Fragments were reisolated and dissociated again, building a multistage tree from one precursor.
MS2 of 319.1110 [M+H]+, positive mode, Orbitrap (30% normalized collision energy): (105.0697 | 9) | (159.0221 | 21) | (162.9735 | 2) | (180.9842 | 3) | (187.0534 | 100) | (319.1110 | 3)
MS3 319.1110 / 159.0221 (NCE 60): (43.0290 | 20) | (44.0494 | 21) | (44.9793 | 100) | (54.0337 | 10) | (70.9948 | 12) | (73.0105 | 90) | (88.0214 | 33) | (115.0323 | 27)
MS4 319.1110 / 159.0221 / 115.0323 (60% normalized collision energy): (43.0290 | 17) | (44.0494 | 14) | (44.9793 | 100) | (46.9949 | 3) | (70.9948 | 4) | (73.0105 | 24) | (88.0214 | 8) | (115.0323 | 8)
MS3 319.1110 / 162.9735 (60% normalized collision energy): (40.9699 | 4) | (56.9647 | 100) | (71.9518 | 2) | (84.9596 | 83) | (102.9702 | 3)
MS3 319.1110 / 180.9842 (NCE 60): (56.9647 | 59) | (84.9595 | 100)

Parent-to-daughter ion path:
C16H19N2O3S+, minus C11H12O gives C5H7N2O2S+, minus CO2 gives C4H7N2S+
C16H19N2O3S+, minus C9H18NO gives C7HNO2S+
FORMULA: C16H18N2O3S
SMILES: CCOC(=O)c1sc(NC(=O)CCc2ccccc2)nc1C
